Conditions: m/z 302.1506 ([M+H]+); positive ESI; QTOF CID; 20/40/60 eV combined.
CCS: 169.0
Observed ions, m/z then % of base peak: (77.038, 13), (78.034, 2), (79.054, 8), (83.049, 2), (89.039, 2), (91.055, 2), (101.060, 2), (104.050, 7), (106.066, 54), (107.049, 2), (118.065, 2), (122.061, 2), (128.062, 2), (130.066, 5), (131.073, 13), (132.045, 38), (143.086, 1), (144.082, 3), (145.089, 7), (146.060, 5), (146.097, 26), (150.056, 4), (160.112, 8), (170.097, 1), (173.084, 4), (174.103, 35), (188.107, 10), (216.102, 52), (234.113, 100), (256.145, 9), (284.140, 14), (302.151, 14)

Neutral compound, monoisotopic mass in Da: 301.1426. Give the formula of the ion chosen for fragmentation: C16H20N3O3+. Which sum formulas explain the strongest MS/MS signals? 284.140 C16H18N3O2+, 234.113 C13H16NO3+, 216.102 C13H14NO2+, 174.103 C10H12N3+, 146.097 C10H12N+, 132.045 C8H6NO+, 106.066 C7H8N+, 77.038 C6H5+. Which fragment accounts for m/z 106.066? C7H8N+. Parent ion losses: H2O (water) to 284.140. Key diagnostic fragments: 77.038 = phenyl. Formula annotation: C16H19N3O3. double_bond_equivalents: 9. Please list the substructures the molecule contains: carboxylic acid; amide; benzene ring; pyrazole. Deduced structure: CC(C)(CC(=O)Nc1cccc(Cn2cccn2)c1)C(=O)O.
